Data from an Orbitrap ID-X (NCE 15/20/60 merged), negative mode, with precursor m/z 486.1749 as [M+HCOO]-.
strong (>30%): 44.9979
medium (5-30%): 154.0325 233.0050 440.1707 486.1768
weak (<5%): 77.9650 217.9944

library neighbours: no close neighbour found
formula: C20H31N3O4S2
neutral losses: CH2O2 (formic acid from the adduct) to 440.1707
groups: amide; sulfonamide; piperidine; thiophene
name: 1-{[4-(DIMETHYLCARBAMOYL)THIOPHEN-2-YL]SULFONYL}-N-(4-METHYLCYCLOHEXYL)PIPERIDINE-4-CARBOXAMIDE
smiles: CC1CCC(NC(=O)C2CCN(S(=O)(=O)c3cc(C(=O)N(C)C)cs3)CC2)CC1
